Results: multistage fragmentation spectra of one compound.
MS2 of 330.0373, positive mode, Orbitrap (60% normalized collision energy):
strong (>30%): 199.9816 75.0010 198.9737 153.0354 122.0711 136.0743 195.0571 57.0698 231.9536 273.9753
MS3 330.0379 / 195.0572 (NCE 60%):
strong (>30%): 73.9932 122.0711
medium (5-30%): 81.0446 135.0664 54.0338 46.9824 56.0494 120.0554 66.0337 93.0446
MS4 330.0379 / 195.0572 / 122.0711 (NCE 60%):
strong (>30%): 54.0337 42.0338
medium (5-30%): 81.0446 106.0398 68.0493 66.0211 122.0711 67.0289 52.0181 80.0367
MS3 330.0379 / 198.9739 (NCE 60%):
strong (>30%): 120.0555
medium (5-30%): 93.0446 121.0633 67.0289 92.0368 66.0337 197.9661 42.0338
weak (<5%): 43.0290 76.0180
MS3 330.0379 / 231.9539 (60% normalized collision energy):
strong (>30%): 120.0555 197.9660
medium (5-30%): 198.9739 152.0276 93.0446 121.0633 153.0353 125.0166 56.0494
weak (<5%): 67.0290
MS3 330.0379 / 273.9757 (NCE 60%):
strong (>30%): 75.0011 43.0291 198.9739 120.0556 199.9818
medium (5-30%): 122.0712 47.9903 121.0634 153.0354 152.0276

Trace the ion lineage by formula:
C11H17BrN5S+, minus C4H8Br gives C7H9N5S+
C11H17BrN5S+, minus C4H8 gives C7H9BrN5S+
{"adduct": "[M+H]+", "formula": "C11H16BrN5S", "smiles": "Cc1c(Br)c(-c2nnc(NCC(C)C)s2)nn1C"}
